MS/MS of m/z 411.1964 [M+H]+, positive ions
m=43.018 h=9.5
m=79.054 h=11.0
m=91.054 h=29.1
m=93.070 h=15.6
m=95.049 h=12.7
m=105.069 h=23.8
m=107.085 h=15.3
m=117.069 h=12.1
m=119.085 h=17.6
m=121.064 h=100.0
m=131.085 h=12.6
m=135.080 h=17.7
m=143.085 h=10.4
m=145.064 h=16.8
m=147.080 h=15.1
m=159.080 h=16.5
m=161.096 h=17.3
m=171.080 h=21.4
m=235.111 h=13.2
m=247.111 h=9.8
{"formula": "C22H28F2O5", "groups": "ketone; alcohol; steroid-type tetracycle", "smiles": "CC1CC2C3CC(F)C4=CC(=O)C=CC4(C)C3(F)C(O)CC2(C)C1(O)C(=O)CO", "instrument": "Orbitrap ID-X", "collision_energy": "60% (normalized)"}
